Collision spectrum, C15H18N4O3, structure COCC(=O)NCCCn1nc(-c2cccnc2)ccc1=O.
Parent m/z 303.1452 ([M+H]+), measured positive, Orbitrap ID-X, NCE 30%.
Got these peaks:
dominant: m/z 130.086 [C6H12NO2+] 214.097 [C12H12N3O+]
intermediate: m/z 102.054 [C4H8NO2+]
minor: m/z 44.049 [C2H6N+] 186.066 [C10H8N3O+] 303.145 [C15H19N4O3+]
